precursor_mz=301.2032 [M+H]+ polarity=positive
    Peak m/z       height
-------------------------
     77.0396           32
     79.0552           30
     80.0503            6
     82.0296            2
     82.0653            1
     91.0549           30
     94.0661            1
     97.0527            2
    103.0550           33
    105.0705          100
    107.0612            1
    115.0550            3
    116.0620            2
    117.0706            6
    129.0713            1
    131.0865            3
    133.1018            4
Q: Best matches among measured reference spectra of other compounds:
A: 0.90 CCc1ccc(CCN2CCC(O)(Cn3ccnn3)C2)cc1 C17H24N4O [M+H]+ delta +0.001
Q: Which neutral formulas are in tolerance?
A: C17H24N4O (+3.0 ppm), C17H32S2 (+4.6 ppm), C16H28O5 (+7.5 ppm), C10H21FN10 (+8.2 ppm), C14H28N4OS (-8.2 ppm); 11 CHNOPSFCl formulas within 10 ppm
Q: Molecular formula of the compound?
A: C17H24N4O
Q: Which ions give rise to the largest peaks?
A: 105.0705 C8H9+, 103.0550 C8H7+, 77.0396 C6H5+
Q: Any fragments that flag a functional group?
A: 91.0549 = benzyl/tropylium; 77.0396 = phenyl
Q: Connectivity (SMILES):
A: C(CN1CC(OC)C(c2c[nH]nn2)C1)c1ccccc1CC
Q: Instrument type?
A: Bruker timsTOF Pro 2
Q: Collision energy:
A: 60 eV
Q: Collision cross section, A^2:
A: 171.2
